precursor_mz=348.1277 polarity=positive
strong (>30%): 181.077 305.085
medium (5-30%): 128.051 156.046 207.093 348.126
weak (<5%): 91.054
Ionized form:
[M+H]+
Give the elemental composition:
C19H17N5S
From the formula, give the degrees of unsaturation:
14
2D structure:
Cc1nc2nc(-c3ccccc3)nn2c(Sc2ccccc2N)c1C
So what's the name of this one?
2-({5,6-DIMETHYL-2-PHENYL-[1,2,4]TRIAZOLO[1,5-A]PYRIMIDIN-7-YL}SULFANYL)ANILINE
Instrument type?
Orbitrap ID-X
Energy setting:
NCE 30
